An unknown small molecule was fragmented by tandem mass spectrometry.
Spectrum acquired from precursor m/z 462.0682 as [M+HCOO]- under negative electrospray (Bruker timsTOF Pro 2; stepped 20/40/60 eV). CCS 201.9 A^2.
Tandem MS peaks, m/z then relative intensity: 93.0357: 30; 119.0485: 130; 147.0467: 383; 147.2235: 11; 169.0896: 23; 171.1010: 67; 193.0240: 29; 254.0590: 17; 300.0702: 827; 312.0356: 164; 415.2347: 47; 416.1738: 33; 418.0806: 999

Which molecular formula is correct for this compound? C20H19NO5S2. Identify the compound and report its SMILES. Cc1ccsc1CN(C(=O)c1cc2ccccc2oc1=O)C1CCS(=O)(=O)C1. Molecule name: N-(1,1-dioxo-1lambda6-thiolan-3-yl)-N-[(3-methylthiophen-2-yl)methyl]-2-oxo-2H-chromene-3-carboxamide.
